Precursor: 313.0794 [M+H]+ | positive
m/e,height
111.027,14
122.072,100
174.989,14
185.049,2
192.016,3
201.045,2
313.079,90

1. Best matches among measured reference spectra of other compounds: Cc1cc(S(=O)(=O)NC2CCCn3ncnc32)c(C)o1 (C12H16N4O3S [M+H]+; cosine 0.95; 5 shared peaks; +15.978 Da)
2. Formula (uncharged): C12H16N4O2S2
3. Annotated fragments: 174.989 C6H7O2S2+; 122.072 C6H8N3+; 111.027 C6H7S+
4. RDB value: 7
5. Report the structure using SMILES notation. Cc1cc(S(=O)(=O)NC2CCCn3ncnc32)sc1C
6. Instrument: Bruker timsTOF Pro 2
7. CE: 20 eV
8. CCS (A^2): 169.7
